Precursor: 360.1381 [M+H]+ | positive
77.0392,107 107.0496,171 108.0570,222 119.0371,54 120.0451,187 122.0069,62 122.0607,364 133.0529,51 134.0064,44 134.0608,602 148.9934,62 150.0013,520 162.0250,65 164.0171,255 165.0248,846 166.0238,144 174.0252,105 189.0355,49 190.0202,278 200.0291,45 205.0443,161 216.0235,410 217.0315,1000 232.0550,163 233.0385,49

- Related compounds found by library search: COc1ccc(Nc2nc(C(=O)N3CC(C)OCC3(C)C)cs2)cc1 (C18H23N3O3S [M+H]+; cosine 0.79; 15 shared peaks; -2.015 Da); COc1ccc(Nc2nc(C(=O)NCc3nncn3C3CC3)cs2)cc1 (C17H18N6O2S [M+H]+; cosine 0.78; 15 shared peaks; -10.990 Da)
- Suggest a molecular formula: C18H21N3O3S
- Deduced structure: COc1ccc(Nc2nc(C(=O)N3CCOCC3C3CC3)cs2)cc1
- Structure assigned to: 4-(3-cyclopropylmorpholine-4-carbonyl)-N-(4-methoxyphenyl)-1,3-thiazol-2-amine
- Which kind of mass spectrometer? Bruker timsTOF Pro 2
- Energy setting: 60 eV
- Collision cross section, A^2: 190.1
